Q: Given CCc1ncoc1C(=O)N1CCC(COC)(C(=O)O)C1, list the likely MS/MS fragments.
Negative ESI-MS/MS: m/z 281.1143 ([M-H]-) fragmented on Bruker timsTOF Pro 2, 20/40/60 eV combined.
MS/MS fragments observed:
- 205.0988	999
- 96.0457	913
- 281.1152	485
- 237.1244	277
- 178.0875	160
- 124.0404	104
- 108.0457	94
- 69.0348	36
- 177.1039	33
CCS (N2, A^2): 168.2
